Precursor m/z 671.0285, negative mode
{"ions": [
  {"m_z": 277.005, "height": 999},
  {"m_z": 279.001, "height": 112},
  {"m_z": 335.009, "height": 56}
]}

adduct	[2M-H]-
formula	C11H13ClN2O6S
instrument	Bruker timsTOF Pro 2
collision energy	40 eV
ccs	227.1
